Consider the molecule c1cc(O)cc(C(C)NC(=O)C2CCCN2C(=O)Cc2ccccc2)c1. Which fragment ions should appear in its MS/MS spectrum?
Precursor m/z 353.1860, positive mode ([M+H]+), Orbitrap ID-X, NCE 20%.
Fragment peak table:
- low (≤ 5 %): 235.1443
- mid (5–30 %): 121.0648, 233.1287
- high (> 30 %): 70.0651, 188.1071, 216.1022
